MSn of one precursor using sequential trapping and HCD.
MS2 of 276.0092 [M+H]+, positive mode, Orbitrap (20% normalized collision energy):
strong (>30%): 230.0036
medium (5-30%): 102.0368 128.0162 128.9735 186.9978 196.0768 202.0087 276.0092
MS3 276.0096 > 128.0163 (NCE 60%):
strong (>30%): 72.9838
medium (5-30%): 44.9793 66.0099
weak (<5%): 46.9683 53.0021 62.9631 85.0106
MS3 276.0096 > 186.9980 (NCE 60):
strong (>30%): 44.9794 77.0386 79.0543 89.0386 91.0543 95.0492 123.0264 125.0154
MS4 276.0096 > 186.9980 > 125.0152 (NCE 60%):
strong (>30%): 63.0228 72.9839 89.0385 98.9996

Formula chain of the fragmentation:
C10H11ClNO4S+ -(C5H5ClO3)-> C5H6NOS+
What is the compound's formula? C10H10ClNO4S
Translate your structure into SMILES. O=C(NC1(C(=O)O)CCSC1)c1ccc(Cl)o1
